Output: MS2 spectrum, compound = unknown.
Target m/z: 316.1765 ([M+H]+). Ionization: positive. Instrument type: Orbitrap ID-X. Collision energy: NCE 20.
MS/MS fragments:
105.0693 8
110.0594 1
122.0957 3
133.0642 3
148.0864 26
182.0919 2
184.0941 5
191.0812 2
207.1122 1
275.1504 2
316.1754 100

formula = C16H21N5O2
smiles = Cc1ccc(N2CC(N(C)C(=O)Cc3c(C)noc3C)C2)nn1
